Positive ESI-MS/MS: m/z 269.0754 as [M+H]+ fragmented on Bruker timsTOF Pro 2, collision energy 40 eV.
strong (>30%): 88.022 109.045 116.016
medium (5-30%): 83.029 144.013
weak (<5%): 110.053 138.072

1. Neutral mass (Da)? 268.0682
2. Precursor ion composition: C12H14FN2O2S+
3. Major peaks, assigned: 116.016 C4H6NOS+, 109.045 C7H6F+, 88.022 C3H6NS+
4. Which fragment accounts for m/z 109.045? C7H6F+
5. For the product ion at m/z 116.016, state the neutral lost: C8H8FNO
6. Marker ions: 109.045 = fluorobenzyl
7. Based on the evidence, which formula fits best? C12H13FN2O2S
8. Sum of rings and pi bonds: 7
9. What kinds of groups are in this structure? amide; lactam; thioether; benzene ring; aryl fluoride
10. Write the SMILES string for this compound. O=C(CN1CSCC1=O)NCc1cccc(F)c1
